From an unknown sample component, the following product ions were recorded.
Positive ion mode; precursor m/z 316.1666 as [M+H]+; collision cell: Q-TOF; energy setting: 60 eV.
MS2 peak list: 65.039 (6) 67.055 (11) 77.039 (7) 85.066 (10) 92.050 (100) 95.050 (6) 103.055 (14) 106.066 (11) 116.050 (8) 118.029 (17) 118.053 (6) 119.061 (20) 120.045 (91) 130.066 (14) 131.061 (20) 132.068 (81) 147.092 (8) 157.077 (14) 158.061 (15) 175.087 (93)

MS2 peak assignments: 175.087 C10H11N2O+, 132.068 C8H8N2+, 120.045 C7H6NO+, 119.061 C7H7N2+, 92.050 C6H6N+
Molecular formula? C17H21N3O3
Deduced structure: Cc1cnc(-c2cccc(NC(=O)C3(CN)CCCOC3)c2)o1
